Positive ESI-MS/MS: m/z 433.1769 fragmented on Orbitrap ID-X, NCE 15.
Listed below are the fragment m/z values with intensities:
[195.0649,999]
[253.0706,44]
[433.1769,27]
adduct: [M+H]+
formula: C22H25FN2O6
rdbe: 11
name: 2-[4-(2-FLUOROPHENYL)PIPERAZIN-1-YL]-2-OXOETHYL 3,4,5-TRIMETHOXYBENZOATE
smiles: COc1cc(C(=O)OCC(=O)N2CCN(c3ccccc3F)CC2)cc(OC)c1OC
